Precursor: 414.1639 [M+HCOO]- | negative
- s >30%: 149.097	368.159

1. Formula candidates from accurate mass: C18H22F3N3O2 (-1.9 ppm), C13H25F2N5O3S (+2.9 ppm), C14H27NO10 (+6.0 ppm), C18H25F2N3OS (-8.0 ppm); 64 CHNOPSFCl formulas within 10 ppm
2. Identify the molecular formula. C18H22F3N3O2
3. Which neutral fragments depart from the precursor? CH2O2 (formic acid from the adduct) to 368.159
4. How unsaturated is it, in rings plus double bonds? 8
5. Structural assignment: CC(C)(C)c1ccc(OCCNC(=O)Cn2ccc(C(F)(F)F)n2)cc1
6. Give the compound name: N-[2-(4-tert-butylphenoxy)ethyl]-2-[3-(trifluoromethyl)-1H-pyrazol-1-yl]acetamide
7. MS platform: Bruker timsTOF Pro 2
8. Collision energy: 20 eV
9. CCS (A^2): 205.9
